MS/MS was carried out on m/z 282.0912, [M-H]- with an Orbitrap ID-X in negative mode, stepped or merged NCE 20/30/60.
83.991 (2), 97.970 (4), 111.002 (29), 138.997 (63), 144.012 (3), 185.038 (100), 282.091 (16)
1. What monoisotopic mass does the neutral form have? 283.0991
2. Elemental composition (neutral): C12H17N3O3S
3. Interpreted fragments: 185.038 C7H9N2O2S-, 138.997 C5H3N2OS-, 111.002 C4H3N2S-
4. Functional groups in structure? ester, urea, thiazole
5. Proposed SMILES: CCOC(=O)c1sc(NC(=O)NCC2CC2)nc1C
